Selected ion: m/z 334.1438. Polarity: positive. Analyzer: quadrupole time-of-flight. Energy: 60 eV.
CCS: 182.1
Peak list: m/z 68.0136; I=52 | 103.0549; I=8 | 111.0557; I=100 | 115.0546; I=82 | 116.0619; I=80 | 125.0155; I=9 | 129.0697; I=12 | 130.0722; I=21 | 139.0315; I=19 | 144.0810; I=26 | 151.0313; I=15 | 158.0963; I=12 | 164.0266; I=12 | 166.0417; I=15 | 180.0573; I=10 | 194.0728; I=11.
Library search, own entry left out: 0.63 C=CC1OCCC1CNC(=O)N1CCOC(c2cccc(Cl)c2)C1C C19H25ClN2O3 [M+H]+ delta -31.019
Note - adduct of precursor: [M+H]+
Formulas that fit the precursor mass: C14H19N7OS (-2.0 ppm), C16H20ClN5O (+2.7 ppm), C15H25Cl2N3O (-2.8 ppm), C13H23F4NO2S (-6.1 ppm), C11H22F3N3O3S (+9.4 ppm); 54 CHNOPSFCl formulas within 10 ppm
Write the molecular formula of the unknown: C16H20ClN5O
Identify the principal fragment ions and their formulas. 166.0417 C9H9ClN+; 151.0313 C9H8Cl+; 144.0810 C10H10N+; 139.0315 C8H8Cl+; 116.0619 C9H8+; 115.0546 C9H7+; 111.0557 C5H7N2O+; 68.0136 C3H2NO+
Functional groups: amide; tertiary amine; benzene ring; aryl chloride
2D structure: CCn1cc(C(=O)NCCN2CCc3c(Cl)cccc3C2)nn1
